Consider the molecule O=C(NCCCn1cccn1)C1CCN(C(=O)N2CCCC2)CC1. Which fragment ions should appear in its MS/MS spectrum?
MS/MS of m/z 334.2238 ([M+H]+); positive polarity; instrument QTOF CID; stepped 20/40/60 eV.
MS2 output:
intense: 109.076 [C6H9N2+] 334.224 [C17H28N5O2+] | moderate: 81.045 [C4H5N2+] 98.060 [C5H8NO+] 195.113 [C10H15N2O2+] 219.161 [C12H19N4+] | faint: 112.076 [C6H10NO+] 209.129 [C11H17N2O2+] 263.151 [C13H19N4O2+]
Ion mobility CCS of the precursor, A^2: 176.3
